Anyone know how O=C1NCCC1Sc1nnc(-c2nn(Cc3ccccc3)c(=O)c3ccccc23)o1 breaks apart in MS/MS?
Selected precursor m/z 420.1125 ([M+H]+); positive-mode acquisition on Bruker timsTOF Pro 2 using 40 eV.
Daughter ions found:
30-100%: [91.0547 [C7H7+] 157.0403 [C9H5N2O+]]
5-30%: [73.0113 [C3H5S+] 84.0450 [C4H6NO+] 88.0220 [C3H6NS+] 116.0168 [C4H6NOS+] 130.0293 [C8H4NO+] 261.0903 305.1035 [C17H13N4O2+] 331.1189]
0-5%: [104.0499 172.0506 189.0124 227.0570 [C11H7N4O2+] 235.0877 [C15H11N2O+] 263.0818 279.0589 337.0757 [C17H13N4O2S+]]
CCS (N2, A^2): 204.2
